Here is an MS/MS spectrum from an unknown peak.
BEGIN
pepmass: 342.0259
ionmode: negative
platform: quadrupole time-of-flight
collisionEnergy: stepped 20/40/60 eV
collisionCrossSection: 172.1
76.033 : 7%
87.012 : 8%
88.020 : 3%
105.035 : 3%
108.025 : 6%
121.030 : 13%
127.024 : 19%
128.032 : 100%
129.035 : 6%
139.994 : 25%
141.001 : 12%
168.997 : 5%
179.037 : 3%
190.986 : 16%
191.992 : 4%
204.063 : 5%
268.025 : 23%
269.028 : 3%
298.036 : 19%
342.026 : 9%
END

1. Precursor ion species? [M-H]-
2. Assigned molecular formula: C14H11F2NO5S
3. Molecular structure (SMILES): c1c(F)cc(F)cc1NS(=O)(=O)c1ccc(OC)c(C(=O)O)c1
